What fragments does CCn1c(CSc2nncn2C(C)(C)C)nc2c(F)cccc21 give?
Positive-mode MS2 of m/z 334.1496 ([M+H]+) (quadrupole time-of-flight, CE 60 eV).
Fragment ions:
Big peaks (30-100%):
149.0515, 177.0829, 109.0454, 137.0513, 175.0668, 150.0590, 136.0552, 181.0236, 151.0672, 110.0405
Mid-size peaks (5-30%):
209.0555, 83.0296, 135.0481, 122.0408, 129.0449, 102.0343, 117.0451, 157.0764, 161.0517, 162.0594
